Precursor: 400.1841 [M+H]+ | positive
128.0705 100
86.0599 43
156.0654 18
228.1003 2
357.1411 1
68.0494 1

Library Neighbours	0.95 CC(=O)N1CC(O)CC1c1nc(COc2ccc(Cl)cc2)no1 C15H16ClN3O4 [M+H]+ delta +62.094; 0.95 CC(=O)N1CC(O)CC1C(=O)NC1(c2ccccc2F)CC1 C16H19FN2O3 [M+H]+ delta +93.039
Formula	C19H24F3N3O3
Precursor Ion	C19H25F3N3O3+
Fragments	156.0654 C7H10NO3+, 128.0705 C6H10NO2+, 86.0599 C4H8NO+
Smiles	CC(=O)N1CC(O)CC1C(=O)NC1CN(CC(F)(F)F)CC1c1ccccc1
Instrument	Orbitrap ID-X
Collision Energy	NCE 30%
